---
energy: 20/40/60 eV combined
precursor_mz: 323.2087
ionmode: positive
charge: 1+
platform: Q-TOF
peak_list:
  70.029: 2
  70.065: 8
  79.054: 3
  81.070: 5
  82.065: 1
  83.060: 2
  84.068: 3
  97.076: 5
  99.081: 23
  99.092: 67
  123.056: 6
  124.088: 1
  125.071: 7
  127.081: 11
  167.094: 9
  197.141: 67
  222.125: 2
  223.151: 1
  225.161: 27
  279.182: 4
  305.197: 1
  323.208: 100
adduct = [M+H]+
neutral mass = 322.2005
precursor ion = C16H27N4O3+
fragments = 225.161 C12H21N2O2+, 197.141 C9H17N4O+, 99.092 C5H11N2+
formula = C16H26N4O3
rdbe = 6
groups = amide, tertiary amine, piperazine
smiles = CCc1nc(CN2CCN(C(=O)C3CCCOC3C)CC2)no1
